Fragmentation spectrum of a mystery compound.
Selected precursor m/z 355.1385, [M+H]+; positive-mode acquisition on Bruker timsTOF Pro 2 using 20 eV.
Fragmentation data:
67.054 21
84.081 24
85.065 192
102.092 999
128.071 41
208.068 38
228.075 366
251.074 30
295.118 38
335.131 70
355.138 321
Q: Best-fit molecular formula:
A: C16H17F3N4O2
Q: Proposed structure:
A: O=C(NCC1CCCO1)Nc1cnn(-c2ccccc2)c1C(F)(F)F
